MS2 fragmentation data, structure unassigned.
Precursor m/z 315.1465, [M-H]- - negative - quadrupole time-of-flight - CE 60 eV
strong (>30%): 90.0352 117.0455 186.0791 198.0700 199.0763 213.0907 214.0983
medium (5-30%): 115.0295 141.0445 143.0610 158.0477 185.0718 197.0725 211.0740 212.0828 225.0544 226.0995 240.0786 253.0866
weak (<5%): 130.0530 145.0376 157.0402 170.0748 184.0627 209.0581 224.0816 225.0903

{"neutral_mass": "316.1535", "precursor_ion": "C16H19N4O3-", "formula": "C16H20N4O3", "rdbe": "9", "smiles": "CCc1cc(=O)[nH]c(-c2cccc(NC(=O)C(N)COC)c2)n1"}
